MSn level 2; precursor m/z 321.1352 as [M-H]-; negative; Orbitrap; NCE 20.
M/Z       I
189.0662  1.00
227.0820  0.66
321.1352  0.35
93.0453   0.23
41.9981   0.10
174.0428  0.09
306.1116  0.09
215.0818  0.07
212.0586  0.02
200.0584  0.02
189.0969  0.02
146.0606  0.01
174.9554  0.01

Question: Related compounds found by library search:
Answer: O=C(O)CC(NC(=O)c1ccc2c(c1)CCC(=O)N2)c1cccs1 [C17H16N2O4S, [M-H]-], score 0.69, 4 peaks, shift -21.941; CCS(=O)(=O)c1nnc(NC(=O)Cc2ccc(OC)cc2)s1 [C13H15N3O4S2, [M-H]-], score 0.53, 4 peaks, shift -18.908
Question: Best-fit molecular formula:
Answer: C18H18N4O2
Question: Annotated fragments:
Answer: 306.1116 C17H14N4O2-; 227.0820 C13H11N2O2-; 215.0818 C12H11N2O2-; 189.0662 C10H9N2O2-; 174.0428 C9H6N2O2-; 93.0453 C5H5N2-; 41.9981 CNO-
Question: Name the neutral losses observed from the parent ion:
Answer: CH3 (a methyl radical) to 306.1116
Question: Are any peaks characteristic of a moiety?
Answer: 41.9981 = cyanate
Question: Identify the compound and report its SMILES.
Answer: COc1ccc2cc(C(=O)NC3CN(c4ccccn4)C3)[nH]c2c1
